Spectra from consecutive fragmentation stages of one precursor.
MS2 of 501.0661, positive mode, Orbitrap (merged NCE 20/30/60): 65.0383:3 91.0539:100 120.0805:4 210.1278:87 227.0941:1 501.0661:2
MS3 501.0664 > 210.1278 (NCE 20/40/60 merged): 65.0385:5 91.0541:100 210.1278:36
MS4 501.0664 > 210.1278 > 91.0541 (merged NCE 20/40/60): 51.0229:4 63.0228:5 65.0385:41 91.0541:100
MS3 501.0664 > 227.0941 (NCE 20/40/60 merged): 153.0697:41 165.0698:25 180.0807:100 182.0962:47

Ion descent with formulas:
C23H22IN2O3+ -(C8H6INO3)-> C15H16N+ -(C8H9N)-> C7H7+
What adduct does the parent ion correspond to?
[M+H]+
Provide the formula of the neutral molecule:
C23H21IN2O3
Enter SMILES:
c1ccccc1CNC(Cc1ccccc1)C(=O)Nc1ccc(I)cc1C(=O)O
